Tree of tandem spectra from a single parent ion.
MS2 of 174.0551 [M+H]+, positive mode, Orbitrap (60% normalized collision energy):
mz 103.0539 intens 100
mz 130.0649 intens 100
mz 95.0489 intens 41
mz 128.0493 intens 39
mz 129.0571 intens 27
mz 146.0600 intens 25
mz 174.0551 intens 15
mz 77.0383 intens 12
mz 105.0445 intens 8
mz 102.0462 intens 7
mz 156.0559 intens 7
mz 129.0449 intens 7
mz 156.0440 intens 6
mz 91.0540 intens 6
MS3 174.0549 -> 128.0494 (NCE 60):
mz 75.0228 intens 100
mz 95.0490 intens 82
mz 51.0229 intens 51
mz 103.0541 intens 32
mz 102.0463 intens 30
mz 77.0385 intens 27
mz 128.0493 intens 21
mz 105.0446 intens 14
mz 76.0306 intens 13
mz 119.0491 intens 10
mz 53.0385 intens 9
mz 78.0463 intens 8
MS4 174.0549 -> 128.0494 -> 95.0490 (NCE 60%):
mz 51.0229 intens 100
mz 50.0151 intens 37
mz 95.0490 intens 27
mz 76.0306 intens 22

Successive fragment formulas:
C10H8NO2+ -(CH2O2)-> C9H6N+
{"formula": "C10H7NO2", "smiles": "c1(C(=O)O)cccc2cnccc12", "name": "Isoquinoline-5-carboxylic acid"}
